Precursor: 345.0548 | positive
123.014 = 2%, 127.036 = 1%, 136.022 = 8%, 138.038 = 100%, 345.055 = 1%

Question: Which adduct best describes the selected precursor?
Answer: [M+H]+
Question: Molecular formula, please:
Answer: C14H14F2N2O2S2
Question: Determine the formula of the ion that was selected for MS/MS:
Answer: C14H15F2N2O2S2+
Question: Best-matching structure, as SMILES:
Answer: O=S(=O)(Cc1c(F)cccc1F)NC(c1nccs1)C1CC1
Question: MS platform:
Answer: Bruker timsTOF Pro 2
Question: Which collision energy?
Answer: 20 eV
Question: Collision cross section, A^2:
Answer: 167.8
